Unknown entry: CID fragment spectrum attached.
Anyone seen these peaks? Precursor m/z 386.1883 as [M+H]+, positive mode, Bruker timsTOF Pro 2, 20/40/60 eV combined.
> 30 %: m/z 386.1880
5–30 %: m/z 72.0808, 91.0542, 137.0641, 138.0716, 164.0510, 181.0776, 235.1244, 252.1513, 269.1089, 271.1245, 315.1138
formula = C21H24FN3O3
smiles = CCN1CCN(c2ccc(C(=O)NC(C(=O)O)c3ccccc3)cc2F)CC1
